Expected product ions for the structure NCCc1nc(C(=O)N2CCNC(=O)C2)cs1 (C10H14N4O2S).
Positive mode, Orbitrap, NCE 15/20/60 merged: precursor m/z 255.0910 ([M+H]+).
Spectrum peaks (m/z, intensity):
	56.0493 (I=12) = C3H6N+
	98.0057 (I=6) = C4H4NS+
	125.0167 (I=9) = C5H5N2S+
	126.0007 (I=8) = C5H4NOS+
	127.0323 (I=9) = C5H7N2S+
	144.0114 (I=42)
	169.0431 (I=14) = C7H9N2OS+
	173.0379 (I=13)
	198.0694 (I=19) = C8H12N3OS+
	216.0788 (I=6)
	226.0644 (I=50) = C9H12N3O2S+
	255.0908 (I=100) = C10H15N4O2S+
